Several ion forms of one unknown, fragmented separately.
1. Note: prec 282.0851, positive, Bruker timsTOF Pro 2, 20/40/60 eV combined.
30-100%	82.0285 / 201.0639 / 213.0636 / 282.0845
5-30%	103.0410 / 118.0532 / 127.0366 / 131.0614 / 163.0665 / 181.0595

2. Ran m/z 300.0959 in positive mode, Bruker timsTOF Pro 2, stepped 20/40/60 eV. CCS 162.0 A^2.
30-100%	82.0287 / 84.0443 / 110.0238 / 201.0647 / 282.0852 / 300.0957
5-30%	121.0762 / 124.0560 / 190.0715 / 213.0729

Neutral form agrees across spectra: 299.0884 from 282.0851 as [M+H-H2O]+, 299.0886 from 300.0959 as [M+H]+.
1. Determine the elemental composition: C13H12F3N3O2
2. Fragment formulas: from the [M+H-H2O]+ precursor, 201.0639 C9H8F3N2+, 103.0410 C7H5N+, 82.0285 C4H4NO+
3. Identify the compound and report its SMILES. Cc1cc(C(=O)Nc2ccccc2NCC(F)(F)F)on1
